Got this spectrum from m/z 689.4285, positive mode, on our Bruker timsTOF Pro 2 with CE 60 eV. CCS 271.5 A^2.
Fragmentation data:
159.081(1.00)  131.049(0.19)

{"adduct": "[2M+H]+", "formula": "C20H28N2O3", "groups": "amide, carbamate, benzene ring, piperidine", "smiles": "C(=O)(OCC)N(C)C1CCN(C(=O)c2ccc(C3CCC3)cc2)CC1"}
